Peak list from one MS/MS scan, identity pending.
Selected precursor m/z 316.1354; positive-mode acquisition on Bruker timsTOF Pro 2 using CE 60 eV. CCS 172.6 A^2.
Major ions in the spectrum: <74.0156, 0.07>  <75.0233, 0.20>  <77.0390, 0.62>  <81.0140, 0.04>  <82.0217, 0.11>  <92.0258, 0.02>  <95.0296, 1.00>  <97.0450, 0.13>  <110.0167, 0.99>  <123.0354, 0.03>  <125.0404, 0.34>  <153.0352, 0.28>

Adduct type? [M+H]+
Main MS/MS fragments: 110.0167 C6H3FO+; 95.0296 C6H4F+; 77.0390 C6H5+
What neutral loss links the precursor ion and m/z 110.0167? C12H16NO2
Best-fit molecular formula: C18H18FNO3
Deduced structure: COc1cccc(C2(NC(=O)c3cccc(OC)c3F)CC2)c1
